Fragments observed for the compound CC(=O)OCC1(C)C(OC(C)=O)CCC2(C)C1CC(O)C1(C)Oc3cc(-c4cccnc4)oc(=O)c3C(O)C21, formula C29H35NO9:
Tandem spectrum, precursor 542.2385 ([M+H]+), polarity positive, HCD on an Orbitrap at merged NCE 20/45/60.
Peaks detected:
78.0335,62 (C5H4N+) | 106.0285,272 | 122.0598,127 | 148.0392,999 | 202.0501,435 (C11H8NO3+) | 265.1225,93 | 283.1336,74 | 542.2383,899 (C29H36NO9+)
